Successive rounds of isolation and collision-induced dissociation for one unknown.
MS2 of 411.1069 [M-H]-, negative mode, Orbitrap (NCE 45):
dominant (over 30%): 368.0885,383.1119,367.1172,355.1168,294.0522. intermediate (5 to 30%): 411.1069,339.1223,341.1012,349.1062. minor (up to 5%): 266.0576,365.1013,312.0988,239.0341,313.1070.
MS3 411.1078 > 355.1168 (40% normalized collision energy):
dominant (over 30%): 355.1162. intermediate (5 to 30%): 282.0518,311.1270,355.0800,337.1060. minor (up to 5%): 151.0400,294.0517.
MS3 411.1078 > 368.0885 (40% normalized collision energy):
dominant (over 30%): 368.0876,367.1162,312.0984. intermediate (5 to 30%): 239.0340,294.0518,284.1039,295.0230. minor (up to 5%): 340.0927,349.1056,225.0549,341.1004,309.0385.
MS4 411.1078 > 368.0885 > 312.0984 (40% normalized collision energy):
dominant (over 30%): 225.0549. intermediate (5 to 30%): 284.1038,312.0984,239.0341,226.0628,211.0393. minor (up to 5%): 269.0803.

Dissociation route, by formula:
C22H19O8- -(C2O2)-> C20H19O6-
C22H19O8- -(C2H3O)-> C20H16O7- -(C2O2)-> C18H16O5-
Formula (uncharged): C22H20O8. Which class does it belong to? 1-benzopyrans. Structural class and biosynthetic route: Polyketides > Xanthones > Methyl xanthones. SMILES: CC(C)(O)CCc1ccc(O)c2c(=O)c3c(O)c4c(cc3oc12)OC1OC=CC41O. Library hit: Austocystin D.
